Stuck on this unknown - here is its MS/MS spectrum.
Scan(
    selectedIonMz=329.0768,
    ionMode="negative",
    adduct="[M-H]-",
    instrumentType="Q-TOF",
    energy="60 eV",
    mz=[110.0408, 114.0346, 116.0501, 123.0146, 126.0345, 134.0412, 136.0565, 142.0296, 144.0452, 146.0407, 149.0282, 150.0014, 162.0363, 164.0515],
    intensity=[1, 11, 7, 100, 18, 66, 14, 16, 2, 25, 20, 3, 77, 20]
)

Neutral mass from [M-H]-: 329.0768 + 1.0073 = 330.0841 Da.
Accurate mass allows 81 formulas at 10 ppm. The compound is C17H15FN2O2S (+0.8 ppm, 11 rings plus double bonds).
Given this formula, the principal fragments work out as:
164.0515 C9H7FNO-, loss of C8H7NOS
162.0363 C9H5FNO-, loss of C8H9NOS
149.0282 C8H4FNO-, loss of C9H10NOS
146.0407 C9H5FN-, loss of C8H9NO2S
142.0296 C9H4NO-, loss of C8H10FNOS
136.0565 C8H7FN-, loss of C9H7NO2S
134.0412 C8H5FN-, loss of C9H9NO2S
126.0345 C9H4N-, loss of C8H10FNO2S
123.0146 C6H5NS-, loss of C11H9FNO2
The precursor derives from 7-fluoro-N-[2-(methylsulfanyl)phenyl]-2-oxo-1,2,3,4-tetrahydroquinoline-4-carboxamide (C17H15FN2O2S), SMILES CSc1ccccc1NC(=O)C1CC(=O)Nc2cc(F)ccc21.
